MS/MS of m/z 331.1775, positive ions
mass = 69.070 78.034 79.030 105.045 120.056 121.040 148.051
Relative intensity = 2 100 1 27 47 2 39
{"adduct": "[M+H]+", "formula": "C17H22N4O3", "precursor_ion": "C17H23N4O3+", "smiles": "CCC(OC1CCCC1)C(=O)NCc1nc(-c2ccccn2)no1", "name": "2-(cyclopentyloxy)-N-{[3-(pyridin-2-yl)-1,2,4-oxadiazol-5-yl]methyl}butanamide", "instrument": "Bruker timsTOF Pro 2", "collision_energy": "60 eV", "ccs": "188.4"}
